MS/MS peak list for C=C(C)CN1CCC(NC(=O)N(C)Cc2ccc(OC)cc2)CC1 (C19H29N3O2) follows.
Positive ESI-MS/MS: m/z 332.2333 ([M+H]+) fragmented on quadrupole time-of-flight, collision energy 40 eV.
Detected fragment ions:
(82.065; 0.032) [C5H8N+]  (84.081; 0.038) [C5H10N+]  (91.055; 0.023) [C7H7+]  (121.065; 1.000) [C8H9O+]
(125.072; 0.122) [C6H9N2O+]  (136.112; 0.023) [C9H14N+]  (138.128; 0.134) [C9H16N+]  (181.134; 0.263) [C10H17N2O+]
CCS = 183.0
